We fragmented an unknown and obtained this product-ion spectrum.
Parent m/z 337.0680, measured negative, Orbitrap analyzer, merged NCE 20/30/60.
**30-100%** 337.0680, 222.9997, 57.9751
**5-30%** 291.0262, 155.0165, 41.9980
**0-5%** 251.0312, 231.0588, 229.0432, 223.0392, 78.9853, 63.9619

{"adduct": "[M-H]-", "neutral_mass": "338.0759", "precursor_ion": "C15H17N2O3S2-", "fragments": "291.0262 C13H11N2O2S2-, 251.0312 C11H11N2OS2-, 222.9997 C9H7N2OS2-, 41.9980 CNO-", "neutral_losses": "C2H6O (ethanol) to 291.0262", "diagnostic_ions": "41.9980 = cyanate", "formula": "C15H18N2O3S2", "rdbe": "8", "groups": "ester; thioether; thiophene; pyrimidine", "smiles": "CCOC(=O)CCCSc1nc2sc3c(c2c(=O)[nH]1)CCC3"}
